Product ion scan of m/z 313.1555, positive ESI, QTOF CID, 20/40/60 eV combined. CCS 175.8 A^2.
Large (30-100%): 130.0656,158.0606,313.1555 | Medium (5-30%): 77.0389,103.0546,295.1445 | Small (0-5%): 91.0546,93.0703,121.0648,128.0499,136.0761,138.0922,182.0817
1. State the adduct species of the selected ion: [M+H]+
2. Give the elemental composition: C18H20N2O3
3. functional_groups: carboxylic acid; amide; benzene ring; indole; piperidine
4. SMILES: Cn1ccc2c(C(=O)N3CCC4(CC3)CC4C(=O)O)cccc21
5. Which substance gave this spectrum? 6-(1-methyl-1H-indole-4-carbonyl)-6-azaspiro[2.5]octane-1-carboxylic acid
